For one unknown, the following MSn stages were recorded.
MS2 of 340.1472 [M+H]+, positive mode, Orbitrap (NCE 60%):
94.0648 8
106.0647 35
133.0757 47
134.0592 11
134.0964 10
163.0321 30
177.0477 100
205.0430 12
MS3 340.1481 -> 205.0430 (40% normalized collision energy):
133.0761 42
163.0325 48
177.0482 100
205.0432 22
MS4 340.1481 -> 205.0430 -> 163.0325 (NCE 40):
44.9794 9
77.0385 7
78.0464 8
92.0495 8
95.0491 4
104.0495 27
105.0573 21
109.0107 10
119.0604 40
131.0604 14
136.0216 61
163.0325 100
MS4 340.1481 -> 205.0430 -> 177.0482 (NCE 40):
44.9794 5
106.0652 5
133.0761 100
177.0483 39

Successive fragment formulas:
C19H22N3OS+ -(C9H13N)-> C10H9N2OS+ -(C2H2O)-> C8H7N2S+
C19H22N3OS+ -(C9H13N)-> C10H9N2OS+ -(CO)-> C9H9N2S+
Formula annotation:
C19H21N3OS
What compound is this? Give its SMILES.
Cc1cccc2[nH]c(SCC(=O)N(c3ccccc3)C(C)C)nc12
